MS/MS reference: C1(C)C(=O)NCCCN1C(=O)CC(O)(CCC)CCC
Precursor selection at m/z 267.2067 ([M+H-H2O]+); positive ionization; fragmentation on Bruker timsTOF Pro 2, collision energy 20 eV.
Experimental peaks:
TALL (> 30 %) at m/z 101.108 [C5H13N2+]; 129.103 [C6H13N2O+]; 139.112 [C9H15O+]; 196.170 [C12H22NO+]; 239.212 [C14H27N2O+]; 267.208 [C15H27N2O2+].
MEDIUM (5–30 %) at m/z 127.087 [C6H11N2O+].
SHORT (≤ 5 %) at m/z 84.082 [C5H10N+]; 86.061 [C4H8NO+]; 97.066 [C6H9O+]; 111.118 [C8H15+].
Collision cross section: 164.3
